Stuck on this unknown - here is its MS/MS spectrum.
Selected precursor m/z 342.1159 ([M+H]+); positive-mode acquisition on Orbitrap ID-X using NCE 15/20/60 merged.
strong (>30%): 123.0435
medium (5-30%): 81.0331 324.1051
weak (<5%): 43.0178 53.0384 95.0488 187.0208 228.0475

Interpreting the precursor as [M+H]+ gives M = 342.1159 - 1.0073, i.e. 341.1086 Da.
Mass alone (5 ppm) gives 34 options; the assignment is C19H19NO3S, error +0.2 ppm, RDBE 11.
Main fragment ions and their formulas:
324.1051 C19H18NO2S+, loss of water (H2O)
123.0435 C7H7O2+, loss of C12H13NOS
81.0331 C5H5O+, loss of C14H15NO2S
53.0384 C4H5+, loss of C15H15NO3S
43.0178 C2H3O+, loss of C17H17NO2S
Annotation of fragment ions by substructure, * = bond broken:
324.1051 *C(CNC(=O)c1cc(C)oc1C)c1ccc(-c2ccsc2)cc1
123.0435 *C(=O)c1cc(C)oc1C
The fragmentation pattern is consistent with Cc1cc(C(=O)NCC(O)c2ccc(-c3ccsc3)cc2)c(C)o1, formula C19H19NO3S.
